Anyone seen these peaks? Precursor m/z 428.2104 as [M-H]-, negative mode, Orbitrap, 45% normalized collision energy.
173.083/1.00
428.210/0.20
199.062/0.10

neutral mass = 429.2165
candidate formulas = C25H27N5O2 (+2.8 ppm), C21H33ClFN3O3 (-4.1 ppm), C17H31N7O4S (+4.3 ppm); 43 CHNOPSFCl formulas within 5 ppm
formula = C25H27N5O2
fragments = 199.062 C10H7N4O-, 173.083 C9H9N4-
smiles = Cn1cnnc1-c1cccc(NC(=O)C2CC3CCCCC3N2C(=O)c2ccccc2)c1
